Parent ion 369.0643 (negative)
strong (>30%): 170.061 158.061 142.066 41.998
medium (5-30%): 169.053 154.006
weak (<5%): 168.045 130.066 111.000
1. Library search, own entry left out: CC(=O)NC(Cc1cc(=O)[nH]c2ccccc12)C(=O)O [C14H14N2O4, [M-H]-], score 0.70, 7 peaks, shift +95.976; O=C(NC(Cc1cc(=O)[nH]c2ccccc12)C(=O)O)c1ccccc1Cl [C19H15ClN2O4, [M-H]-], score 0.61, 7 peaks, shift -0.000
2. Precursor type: [M-H]-
3. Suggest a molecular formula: C19H15ClN2O4
4. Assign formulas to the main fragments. 170.061 C11H8NO-; 158.061 C10H8NO-; 154.006 C7H5ClNO-; 142.066 C10H8N-; 41.998 CNO-
5. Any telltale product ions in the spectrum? 41.998 = cyanate
6. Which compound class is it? Benzene and substituted derivatives / Benzoic acids and derivatives
7. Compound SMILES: O=C(NC(Cc1cc(=O)[nH]c2ccccc12)C(=O)O)c1ccc(Cl)cc1
8. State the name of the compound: rebamipide
9. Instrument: Orbitrap ID-X
10. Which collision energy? 60% (normalized)
